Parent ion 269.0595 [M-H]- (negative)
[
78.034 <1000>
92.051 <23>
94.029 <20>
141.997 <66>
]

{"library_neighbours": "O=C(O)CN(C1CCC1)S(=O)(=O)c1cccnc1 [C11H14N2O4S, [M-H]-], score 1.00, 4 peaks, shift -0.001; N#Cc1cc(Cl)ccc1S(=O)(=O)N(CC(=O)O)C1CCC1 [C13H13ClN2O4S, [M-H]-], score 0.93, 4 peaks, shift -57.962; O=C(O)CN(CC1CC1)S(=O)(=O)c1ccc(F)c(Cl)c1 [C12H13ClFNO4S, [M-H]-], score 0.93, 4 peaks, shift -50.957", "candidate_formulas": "C14H10F4O (0.0 ppm), C11H14N2O4S (-2.4 ppm), C11H20ClFS2 (-4.2 ppm), C6H9F3N6O3 (-7.6 ppm); 38 CHNOPSFCl formulas within 10 ppm", "formula": "C11H14N2O4S", "rdbe": "6", "smiles": "N1(S(=O)(=O)c2cccnc2)C(C)CCC1C(=O)O", "name": "rac-(2R,5R)-5-methyl-1-(pyridine-3-sulfonyl)pyrrolidine-2-carboxylic acid", "instrument": "Bruker timsTOF Pro 2", "collision_energy": "60 eV", "ccs": "156.3"}
